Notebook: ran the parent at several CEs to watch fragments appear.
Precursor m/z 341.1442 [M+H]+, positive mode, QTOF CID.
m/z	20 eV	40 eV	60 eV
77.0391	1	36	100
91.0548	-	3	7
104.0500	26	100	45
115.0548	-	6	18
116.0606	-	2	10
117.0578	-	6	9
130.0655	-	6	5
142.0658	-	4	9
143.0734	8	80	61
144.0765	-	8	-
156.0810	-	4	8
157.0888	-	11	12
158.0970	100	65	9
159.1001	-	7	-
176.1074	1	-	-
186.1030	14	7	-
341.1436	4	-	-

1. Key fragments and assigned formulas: 186.1030 C11H12N3+, 77.0391 C6H5+
2. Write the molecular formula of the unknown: C18H20N4OS
3. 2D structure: CC(C)(NC(=O)CCc1ccsc1)c1cn(-c2ccccc2)nn1
